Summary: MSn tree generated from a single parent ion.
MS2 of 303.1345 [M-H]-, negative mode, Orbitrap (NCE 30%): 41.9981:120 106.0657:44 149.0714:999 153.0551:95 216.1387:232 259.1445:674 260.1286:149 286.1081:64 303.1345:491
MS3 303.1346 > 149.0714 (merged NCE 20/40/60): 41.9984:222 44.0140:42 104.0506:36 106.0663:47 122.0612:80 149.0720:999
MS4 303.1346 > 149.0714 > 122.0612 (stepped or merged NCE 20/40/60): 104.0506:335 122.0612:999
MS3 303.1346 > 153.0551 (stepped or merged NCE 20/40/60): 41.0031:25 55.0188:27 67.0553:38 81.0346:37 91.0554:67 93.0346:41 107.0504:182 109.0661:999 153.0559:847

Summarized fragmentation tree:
C16H19N2O4- -(C8H10O3)-> C8H9N2O- -(CHN)-> C7H8NO-
C16H19N2O4- -(C8H10N2O)-> C8H9O3-
Formula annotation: C16H20N2O4
Can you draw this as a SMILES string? C1CCC(C(=O)O)CC1C(=O)Nc1ccc(CC(N)=O)cc1
